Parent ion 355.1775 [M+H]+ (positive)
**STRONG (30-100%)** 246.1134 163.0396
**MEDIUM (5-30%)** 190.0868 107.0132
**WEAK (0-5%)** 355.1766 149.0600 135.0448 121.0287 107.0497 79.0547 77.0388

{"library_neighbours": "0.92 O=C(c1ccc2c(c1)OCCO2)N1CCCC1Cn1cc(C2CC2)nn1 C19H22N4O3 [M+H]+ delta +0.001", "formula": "C19H22N4O3", "fragments": "246.1134 C14H16NO3+, 190.0868 C11H12NO2+, 163.0396 C9H7O3+", "rdbe": "11", "smiles": "O=C(c1cccc2c1OCCO2)N1CCCC1Cn1cc(C2CC2)nn1", "instrument": "Bruker timsTOF Pro 2", "collision_energy": "stepped 20/40/60 eV", "ccs": "179.9"}
